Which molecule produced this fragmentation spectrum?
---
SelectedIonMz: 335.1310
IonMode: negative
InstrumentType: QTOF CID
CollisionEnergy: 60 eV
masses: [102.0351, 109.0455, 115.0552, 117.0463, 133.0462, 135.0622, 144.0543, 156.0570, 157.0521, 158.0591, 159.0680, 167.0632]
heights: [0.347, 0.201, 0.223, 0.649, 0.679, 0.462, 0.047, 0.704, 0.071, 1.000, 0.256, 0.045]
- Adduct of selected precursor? [M-H]-
- Give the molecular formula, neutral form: C19H17FN4O
- Proposed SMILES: Cn1cnnc1-c1ccccc1NC(=O)C1CC1c1cccc(F)c1
